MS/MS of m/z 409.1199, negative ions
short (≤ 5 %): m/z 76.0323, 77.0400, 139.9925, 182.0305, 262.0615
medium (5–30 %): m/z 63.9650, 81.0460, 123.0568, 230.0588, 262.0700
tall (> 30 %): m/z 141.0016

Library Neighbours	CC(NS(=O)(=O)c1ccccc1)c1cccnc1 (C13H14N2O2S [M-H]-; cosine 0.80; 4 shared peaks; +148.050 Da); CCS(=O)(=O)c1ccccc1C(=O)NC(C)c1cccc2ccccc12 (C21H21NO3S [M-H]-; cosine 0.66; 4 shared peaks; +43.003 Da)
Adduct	[M+HCOO]-
Formula	C16H20N4O4S
Rdbe	9
Smiles	CNC(=O)c1ccc(S(=O)(=O)N2CCOC(c3cnn(C)c3)C2)cc1
Instrument	Bruker timsTOF Pro 2
Collision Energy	60 eV
Ccs	191.0
